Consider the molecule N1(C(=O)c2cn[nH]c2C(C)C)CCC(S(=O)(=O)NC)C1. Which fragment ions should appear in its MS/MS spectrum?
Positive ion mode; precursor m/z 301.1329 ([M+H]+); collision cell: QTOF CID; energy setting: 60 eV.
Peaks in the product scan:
81.0455 = 40
92.0502 = 26 [C6H6N+]
94.0531 = 27 [C5H6N2+]
109.0401 = 66
119.0609 = 36 [C7H7N2+]
121.0402 = 61 [C6H5N2O+]
122.0477 = 66 [C6H6N2O+]
137.0715 = 100 [C7H9N2O+]
